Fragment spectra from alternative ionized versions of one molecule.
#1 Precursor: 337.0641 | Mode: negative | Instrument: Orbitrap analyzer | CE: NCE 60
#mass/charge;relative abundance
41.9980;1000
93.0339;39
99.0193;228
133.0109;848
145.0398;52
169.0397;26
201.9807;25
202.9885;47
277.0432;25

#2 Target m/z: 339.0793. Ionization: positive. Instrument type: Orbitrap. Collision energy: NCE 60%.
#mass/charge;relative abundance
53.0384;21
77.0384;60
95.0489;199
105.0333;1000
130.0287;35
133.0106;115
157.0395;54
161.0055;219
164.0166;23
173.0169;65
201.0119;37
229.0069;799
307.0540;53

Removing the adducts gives 338.0714 from 337.0641 as [M-H]-, 338.0720 from 339.0793 as [M+H]+.
Which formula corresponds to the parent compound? C18H14N2O3S. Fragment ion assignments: from the [M+H]+ precursor, 307.0540 C17H11N2O2S+; 229.0069 C11H5N2O2S+; 173.0169 C9H5N2S+; 105.0333 C7H5O+; 77.0384 C6H5+. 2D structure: s1c(NC(=O)OC)nc(-c2ccccc2)c1C(=O)c1ccccc1.
